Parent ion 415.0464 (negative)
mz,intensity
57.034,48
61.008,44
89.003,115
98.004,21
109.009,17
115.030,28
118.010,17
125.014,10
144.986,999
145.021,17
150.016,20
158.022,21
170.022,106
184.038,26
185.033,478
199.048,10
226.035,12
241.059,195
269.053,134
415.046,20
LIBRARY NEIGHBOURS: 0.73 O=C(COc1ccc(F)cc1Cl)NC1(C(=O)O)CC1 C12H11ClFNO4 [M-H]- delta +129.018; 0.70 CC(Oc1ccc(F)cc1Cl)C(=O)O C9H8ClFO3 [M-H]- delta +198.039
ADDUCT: [M-H]-
FORMULA: C18H13ClF4N2O3
CLASS: Benzene and substituted derivatives / Trifluoromethylbenzenes
SMILES: CC(O)(COc1ccc(Cl)c(F)c1)C(=O)Nc1ccc(C#N)c(C(F)(F)F)c1
NAME: S-23
INSTRUMENT: Orbitrap ID-X, MSn scans merged into one pseudo-MS2
COLLISION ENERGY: stepped or merged NCE 20/30/40/60
